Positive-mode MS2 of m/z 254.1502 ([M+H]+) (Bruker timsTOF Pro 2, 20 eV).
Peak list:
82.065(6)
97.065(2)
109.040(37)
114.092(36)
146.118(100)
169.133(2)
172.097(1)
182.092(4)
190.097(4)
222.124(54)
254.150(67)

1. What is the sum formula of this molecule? C12H19N3O3
2. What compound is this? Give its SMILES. COCC1CC(OC)CN1C(=O)c1c[nH]c(C)n1
